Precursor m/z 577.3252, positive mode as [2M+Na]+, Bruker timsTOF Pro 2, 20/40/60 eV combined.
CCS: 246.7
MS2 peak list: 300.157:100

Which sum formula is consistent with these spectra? C16H23NO3.
